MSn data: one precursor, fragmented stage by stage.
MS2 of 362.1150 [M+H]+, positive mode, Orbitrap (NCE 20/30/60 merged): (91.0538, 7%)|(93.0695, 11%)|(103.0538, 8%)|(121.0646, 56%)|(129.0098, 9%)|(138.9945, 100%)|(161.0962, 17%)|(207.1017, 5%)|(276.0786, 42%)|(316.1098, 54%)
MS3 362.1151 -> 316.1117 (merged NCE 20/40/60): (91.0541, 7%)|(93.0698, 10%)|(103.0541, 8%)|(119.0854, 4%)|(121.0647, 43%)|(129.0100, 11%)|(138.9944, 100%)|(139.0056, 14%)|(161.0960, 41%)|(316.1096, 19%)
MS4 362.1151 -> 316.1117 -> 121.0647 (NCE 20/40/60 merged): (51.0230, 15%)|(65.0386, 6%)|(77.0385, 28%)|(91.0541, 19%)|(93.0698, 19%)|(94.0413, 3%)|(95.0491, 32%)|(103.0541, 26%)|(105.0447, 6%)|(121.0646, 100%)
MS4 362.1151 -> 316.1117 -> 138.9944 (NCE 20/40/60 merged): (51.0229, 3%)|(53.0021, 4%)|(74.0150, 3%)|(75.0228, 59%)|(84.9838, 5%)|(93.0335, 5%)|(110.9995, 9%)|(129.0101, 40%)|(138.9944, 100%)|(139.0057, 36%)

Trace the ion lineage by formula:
C19H21ClNO4+ -(CH2O2)-> C18H19ClNO2+ -(C10H10ClNO)-> C8H9O+
C19H21ClNO4+ -(CH2O2)-> C18H19ClNO2+ -(C11H15NO)-> C7H4ClO+
1. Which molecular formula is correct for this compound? C19H20ClNO4
2. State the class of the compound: Benzene and substituted derivatives / Phenoxyacetic acid derivatives
3. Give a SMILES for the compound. CC(C)(Oc1ccc(CCNC(=O)c2ccc(Cl)cc2)cc1)C(=O)O
4. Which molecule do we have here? bezafibrate
